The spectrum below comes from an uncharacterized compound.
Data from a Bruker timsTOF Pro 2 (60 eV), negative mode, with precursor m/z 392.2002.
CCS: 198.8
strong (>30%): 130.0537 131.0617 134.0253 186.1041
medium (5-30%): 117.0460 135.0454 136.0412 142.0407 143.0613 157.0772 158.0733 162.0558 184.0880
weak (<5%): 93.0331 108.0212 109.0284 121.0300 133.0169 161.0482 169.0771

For [M-H]- the neutral molecule weighs 392.2002 + 1.0073 = 393.2075.
At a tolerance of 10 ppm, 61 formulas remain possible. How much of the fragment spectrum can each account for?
C20H28FN3O4 +2.8 ppm, 100%
C20H31N3O3S -2.9 ppm, 100%
C18H25F2N7O -3.5 ppm, 100%
C23H27N3O3 +5.7 ppm, 100%
Parsimony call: C23H27N3O3 (+5.7 ppm, RDBE 12) beats C20H28FN3O4, which covers the fragments equally but needs more heteroatom kinds.
Fragment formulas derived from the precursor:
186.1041 C11H12N3-, loss of C12H14O3
162.0558 C9H8NO2-, loss of C14H18N2O
131.0617 C8H7N2-, loss of C15H19NO3
130.0537 C8H6N2-, loss of C15H20NO3
117.0460 C7H5N2-, loss of C16H21NO3
Result: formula C23H27N3O3, SMILES CCOc1cc(CN2CCCC2c2nc3ccccc3[nH]2)ccc1OC(=O)CC
Stereochemistry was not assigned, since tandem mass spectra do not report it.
